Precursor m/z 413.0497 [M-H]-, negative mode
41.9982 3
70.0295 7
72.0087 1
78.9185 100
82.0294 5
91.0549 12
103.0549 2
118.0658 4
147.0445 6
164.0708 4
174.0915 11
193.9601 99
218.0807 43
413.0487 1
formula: C20H19BrN2O3
fragments: 218.0807 C12H12NO3-; 193.9601 C8H5BrN-; 78.9185 Br-
diagnostic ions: 78.9185 = bromide, 41.9982 = cyanate
smiles: O=C(CCn1ccc2c(Br)cccc21)NC(Cc1ccccc1)C(=O)O
instrument: Orbitrap ID-X, MSn scans merged into one pseudo-MS2
collision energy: NCE 20/30/40/60 merged
